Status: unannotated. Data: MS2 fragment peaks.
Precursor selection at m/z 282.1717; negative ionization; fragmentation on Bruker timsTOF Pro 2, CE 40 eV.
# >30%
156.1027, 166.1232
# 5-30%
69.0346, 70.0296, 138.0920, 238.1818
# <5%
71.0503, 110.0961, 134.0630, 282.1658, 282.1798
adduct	[M-H]-
formula	C15H25NO4
smiles	CC(OCC1CC1)C(=O)N1CCCCC1CCC(=O)O
name	3-{1-[2-(cyclopropylmethoxy)propanoyl]piperidin-2-yl}propanoic acid
